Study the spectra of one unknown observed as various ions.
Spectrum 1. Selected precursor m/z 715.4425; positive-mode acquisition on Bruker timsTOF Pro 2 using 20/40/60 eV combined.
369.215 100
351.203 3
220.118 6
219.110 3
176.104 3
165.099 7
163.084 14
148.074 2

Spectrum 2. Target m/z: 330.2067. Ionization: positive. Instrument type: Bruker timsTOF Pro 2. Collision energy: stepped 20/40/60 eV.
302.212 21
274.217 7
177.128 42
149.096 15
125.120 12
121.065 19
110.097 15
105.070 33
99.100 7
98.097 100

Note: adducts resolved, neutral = 346.2266 from 715.4425 as [2M+Na]+; 346.2260 from 330.2067 as [M+H-NH3]+.
Anyone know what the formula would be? C20H30N2O3
Peak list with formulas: from the [2M+Na]+ precursor, 369.215 C20H30N2NaO3+, 219.110 C10H16N2NaO2+, 165.099 C7H14N2NaO+, 163.084 C7H12N2NaO+
Resolved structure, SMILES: Cc1ccc(C(C)C)c(OC(C)C(=O)N2CCC(C)CC2C(N)=O)c1
Annotated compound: 4-methyl-1-{2-[5-methyl-2-(propan-2-yl)phenoxy]propanoyl}piperidine-2-carboxamide
